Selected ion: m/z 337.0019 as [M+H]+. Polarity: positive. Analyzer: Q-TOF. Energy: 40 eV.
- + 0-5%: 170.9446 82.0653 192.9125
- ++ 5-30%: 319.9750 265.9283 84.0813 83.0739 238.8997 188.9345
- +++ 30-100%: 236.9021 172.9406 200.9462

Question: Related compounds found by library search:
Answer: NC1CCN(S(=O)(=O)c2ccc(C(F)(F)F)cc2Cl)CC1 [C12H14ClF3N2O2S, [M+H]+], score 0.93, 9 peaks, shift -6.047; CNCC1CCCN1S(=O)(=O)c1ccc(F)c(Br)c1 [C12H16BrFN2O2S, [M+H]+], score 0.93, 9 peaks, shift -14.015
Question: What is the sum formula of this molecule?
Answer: C11H14BrFN2O2S
Question: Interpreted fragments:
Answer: 319.9750 C11H12BrFNO2S+; 236.9021 C6H3BrFO2S+; 172.9406 C6H3BrF+
Question: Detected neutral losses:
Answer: H3N (ammonia) to 319.9750
Question: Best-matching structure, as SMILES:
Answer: NCC1CCCN1S(=O)(=O)c1cc(Br)ccc1F
